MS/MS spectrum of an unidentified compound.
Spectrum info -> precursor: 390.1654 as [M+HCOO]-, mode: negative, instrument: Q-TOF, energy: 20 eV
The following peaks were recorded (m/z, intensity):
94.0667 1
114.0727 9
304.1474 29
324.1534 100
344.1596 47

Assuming [M+HCOO]-, what neutral mass results? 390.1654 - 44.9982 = 345.1672 Da.
Elemental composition C16H22F3N3O2 (+2.3 ppm, RDBE 6), picked from 47 formulas within 10 ppm.
With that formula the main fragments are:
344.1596 C16H21F3N3O2-, loss of formic acid from the adduct (CH2O2)
324.1534 C16H20F2N3O2-, loss of CH3FO2
114.0727 C6H9FN-, loss of C11H14F2N2O4
The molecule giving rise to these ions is CCC(CNC(=O)c1cncc(N2CCOCC2)c1)CC(F)(F)F (C16H22F3N3O2).
Other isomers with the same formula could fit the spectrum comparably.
